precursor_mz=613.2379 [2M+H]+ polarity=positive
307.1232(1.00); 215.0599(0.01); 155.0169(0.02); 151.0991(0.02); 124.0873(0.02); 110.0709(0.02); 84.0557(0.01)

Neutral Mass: 306.1150
Formula: C14H18N4O2S
Rdbe: 8
Groups: sulfonamide; benzene ring; pyrrolidine
Smiles: Cc1ccc(S(=O)(=O)N2CCC(c3nncn3C)C2)cc1
Instrument: Bruker timsTOF Pro 2
Collision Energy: 20/40/60 eV combined
Ccs: 236.1
